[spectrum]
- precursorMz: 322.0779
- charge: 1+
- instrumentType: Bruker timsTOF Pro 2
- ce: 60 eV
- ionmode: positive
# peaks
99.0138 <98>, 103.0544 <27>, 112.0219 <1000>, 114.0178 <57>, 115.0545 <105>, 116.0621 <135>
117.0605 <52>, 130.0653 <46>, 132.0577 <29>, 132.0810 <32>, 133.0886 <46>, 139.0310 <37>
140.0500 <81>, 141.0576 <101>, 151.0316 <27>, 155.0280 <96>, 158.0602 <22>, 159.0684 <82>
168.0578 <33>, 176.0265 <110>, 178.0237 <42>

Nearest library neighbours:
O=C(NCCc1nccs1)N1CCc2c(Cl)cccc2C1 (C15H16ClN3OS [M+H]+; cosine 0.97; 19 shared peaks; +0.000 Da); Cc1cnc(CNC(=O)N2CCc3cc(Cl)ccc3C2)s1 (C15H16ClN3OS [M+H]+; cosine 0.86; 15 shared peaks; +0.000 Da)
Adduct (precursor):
[M+H]+
Theoretical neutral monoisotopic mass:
321.0703
Neutral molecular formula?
C15H16ClN3OS
Structure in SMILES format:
O=C(NCCc1nccs1)N1CCc2cc(Cl)ccc2C1
